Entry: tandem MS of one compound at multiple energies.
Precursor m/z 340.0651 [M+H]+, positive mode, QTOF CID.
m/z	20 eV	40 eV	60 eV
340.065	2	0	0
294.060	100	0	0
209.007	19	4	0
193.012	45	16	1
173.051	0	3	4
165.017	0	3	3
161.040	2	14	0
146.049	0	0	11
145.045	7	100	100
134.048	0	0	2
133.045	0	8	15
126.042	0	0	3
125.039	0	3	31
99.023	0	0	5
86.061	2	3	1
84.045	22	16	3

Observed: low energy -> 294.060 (C14H13FNO3S+) base peak; high energy -> 145.045 (C10H6F+) base peak.
Fragments	294.060 C14H13FNO3S+; 209.007 C10H6FO2S+; 193.012 C10H6FOS+; 145.045 C10H6F+; 125.039 C10H5+; 84.045 C4H6NO+
Formula	C15H14FNO5S
Smiles	O=C(O)C1CN(S(=O)(=O)c2ccc3ccccc3c2F)CCO1
Name	4-[(1-fluoronaphthalen-2-yl)sulfonyl]morpholine-2-carboxylic acid
